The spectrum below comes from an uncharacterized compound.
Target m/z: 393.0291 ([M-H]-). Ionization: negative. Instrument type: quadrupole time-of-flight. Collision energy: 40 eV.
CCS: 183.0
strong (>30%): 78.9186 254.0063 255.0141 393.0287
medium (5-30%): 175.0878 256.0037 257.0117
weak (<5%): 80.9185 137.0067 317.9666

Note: [M-H]- assumed; M = 393.0291 + 1.0073 = 394.0364 Da.
The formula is C14H20BrFN2O3S (+0.4 ppm, RDBE 5).
Diagnostic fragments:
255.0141 C10H12BrN2O-, loss of C4H7FO2S
175.0878 C10H11N2O-, loss of C4H8BrFO2S
78.9186 Br-, loss of C14H19FN2O3S; bromide
Verdict: N-[2-bromo-5-(morpholin-4-yl)phenyl]-4-fluorobutane-1-sulfonamide, formula C14H20BrFN2O3S, SMILES O=S(=O)(CCCCF)Nc1cc(N2CCOCC2)ccc1Br.
